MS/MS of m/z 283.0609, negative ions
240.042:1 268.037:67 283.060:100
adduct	[M-H]-
formula	C16H12O5
class	Isoflavonoids / Isoflav-2-enes
name	Glycitein
smiles	COc1cc2c(=O)c(-c3ccc(O)cc3)coc2cc1O
main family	Fabaceae
instrument	Orbitrap ID-X
collision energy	NCE 20%
